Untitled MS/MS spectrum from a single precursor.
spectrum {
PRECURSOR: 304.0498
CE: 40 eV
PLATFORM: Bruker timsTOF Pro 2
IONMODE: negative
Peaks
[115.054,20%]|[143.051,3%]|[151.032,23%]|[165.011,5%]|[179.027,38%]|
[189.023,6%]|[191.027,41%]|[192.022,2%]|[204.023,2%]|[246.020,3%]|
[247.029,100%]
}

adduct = [M-H]-
formula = C14H12ClN3O3
groups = amide, benzene ring, furan, aryl chloride
smiles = Cc1cc2oc(C(=O)Nc3nonc3C)c(C)c2cc1Cl
